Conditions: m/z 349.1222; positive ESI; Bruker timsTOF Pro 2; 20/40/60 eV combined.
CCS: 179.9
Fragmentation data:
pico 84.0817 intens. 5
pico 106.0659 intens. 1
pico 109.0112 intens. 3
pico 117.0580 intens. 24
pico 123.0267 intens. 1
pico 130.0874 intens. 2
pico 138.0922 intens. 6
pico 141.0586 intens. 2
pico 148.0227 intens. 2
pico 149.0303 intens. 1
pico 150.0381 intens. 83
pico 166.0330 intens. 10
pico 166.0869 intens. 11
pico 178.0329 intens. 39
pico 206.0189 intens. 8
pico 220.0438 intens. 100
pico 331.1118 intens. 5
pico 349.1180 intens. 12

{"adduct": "[M+H]+", "precursor_ion": "C17H21N2O4S+", "fragments": "220.0438 C11H10NO2S+; 178.0329 C9H8NOS+; 166.0869 C9H12NO2+; 150.0381 C8H8NS+; 117.0580 C8H7N+", "formula": "C17H20N2O4S", "rdbe": "9", "groups": "carboxylic acid; amide; lactam; thioether; benzene ring; piperidine", "name": "1-[3-(3-oxo-3,4-dihydro-2H-1,4-benzothiazin-4-yl)propanoyl]piperidine-2-carboxylic acid", "smiles": "O=C(O)C1CCCCN1C(=O)CCN1C(=O)CSc2ccccc21"}
